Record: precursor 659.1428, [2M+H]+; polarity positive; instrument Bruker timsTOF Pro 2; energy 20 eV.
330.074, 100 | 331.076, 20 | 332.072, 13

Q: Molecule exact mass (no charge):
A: 329.0668
Q: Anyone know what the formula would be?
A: C13H16FN3O2S2
